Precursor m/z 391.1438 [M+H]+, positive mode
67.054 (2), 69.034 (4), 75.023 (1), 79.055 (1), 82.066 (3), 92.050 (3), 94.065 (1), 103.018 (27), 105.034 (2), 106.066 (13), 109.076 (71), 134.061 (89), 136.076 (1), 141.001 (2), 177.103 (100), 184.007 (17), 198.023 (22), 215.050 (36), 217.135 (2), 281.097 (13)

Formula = C18H22N4O4S
Smiles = c1(C(=O)NC)ccc(S(=O)(=O)NC2(c3noc(C4CC4)n3)CCCC2)cc1
Instrument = Bruker timsTOF Pro 2
Collision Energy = 40 eV
Ccs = 195.4
